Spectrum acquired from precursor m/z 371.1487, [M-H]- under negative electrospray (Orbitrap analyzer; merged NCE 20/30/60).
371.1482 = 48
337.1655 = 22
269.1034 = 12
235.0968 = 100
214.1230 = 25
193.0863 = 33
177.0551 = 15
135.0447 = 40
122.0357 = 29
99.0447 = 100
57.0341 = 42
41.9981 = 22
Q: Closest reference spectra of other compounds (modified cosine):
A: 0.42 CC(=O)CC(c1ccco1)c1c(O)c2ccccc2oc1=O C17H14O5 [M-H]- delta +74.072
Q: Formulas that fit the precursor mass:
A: C22H25FO2S (+0.1 ppm), C16H31Cl2FN2S (-2.5 ppm), C21H24O6 (-3.5 ppm); 43 CHNOPSFCl formulas within 5 ppm
Q: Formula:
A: C21H24O6
Q: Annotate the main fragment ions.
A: 235.0968 C13H15O4-; 193.0863 C11H13O3-; 177.0551 C10H9O3-; 135.0447 C8H7O2-; 99.0447 C5H7O2-; 57.0341 C3H5O-
Q: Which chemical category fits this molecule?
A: Diarylheptanoids / Linear diarylheptanoids
Q: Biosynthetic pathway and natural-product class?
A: Shikimates and Phenylpropanoids > Diarylheptanoids > Linear diarylheptanoids
Q: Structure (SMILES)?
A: COc1cc(CCC(=O)CC(=O)CCc2ccc(O)c(OC)c2)ccc1O
Q: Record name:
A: Tetrahydrocurcumin
Q: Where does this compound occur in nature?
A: Curcuma longa
